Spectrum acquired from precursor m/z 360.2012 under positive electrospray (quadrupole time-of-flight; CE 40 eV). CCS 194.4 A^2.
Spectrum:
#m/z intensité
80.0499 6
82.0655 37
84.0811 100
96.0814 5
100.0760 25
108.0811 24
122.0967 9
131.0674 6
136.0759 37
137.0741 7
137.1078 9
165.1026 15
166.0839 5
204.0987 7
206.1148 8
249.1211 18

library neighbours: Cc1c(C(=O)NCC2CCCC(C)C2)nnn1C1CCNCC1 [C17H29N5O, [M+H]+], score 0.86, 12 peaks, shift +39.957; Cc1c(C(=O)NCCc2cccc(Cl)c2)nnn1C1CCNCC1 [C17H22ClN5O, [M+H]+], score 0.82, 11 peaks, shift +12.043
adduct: [M+H]+
formula: C16H24F3N5O
precursor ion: C16H25F3N5O+
diagnostic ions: 84.0811 = tetrahydropyridinium (piperidine type)
smiles: Cc1c(C(=O)NC2CCCCC2C(F)(F)F)nnn1C1CCNCC1
